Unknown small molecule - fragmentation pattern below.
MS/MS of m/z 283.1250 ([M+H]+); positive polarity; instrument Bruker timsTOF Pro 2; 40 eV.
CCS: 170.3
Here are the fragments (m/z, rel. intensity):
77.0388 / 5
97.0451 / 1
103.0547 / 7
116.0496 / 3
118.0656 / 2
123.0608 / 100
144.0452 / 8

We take [M+H]+, so the intact neutral weighs 283.1250 - 1.0073 = 282.1177 Da.
Formula: C17H15FN2O, +3.1 ppm, RDBE 11 (one of 26 candidates at 10 ppm).
How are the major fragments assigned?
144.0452 C9H6NO+, loss of C8H10FN
123.0608 C8H8F+, loss of C9H8N2O
116.0496 C8H6N+, loss of C9H10FNO
103.0547 C8H7+, loss of C9H9FN2O
77.0388 C6H5+, loss of C11H11FN2O; phenyl
Portions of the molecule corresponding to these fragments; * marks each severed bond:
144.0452 *C(=O)c1ccc2cc[nH]c2c1
123.0608 *Cc1ccc(F)c(C)c1
116.0496 *c1ccc2cc[nH]c2c1
103.0547 *Cc1ccc(*)c(C)c1
Everything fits Cc1cc(CNC(=O)c2ccc3cc[nH]c3c2)ccc1F, a C17H15FN2O molecule.
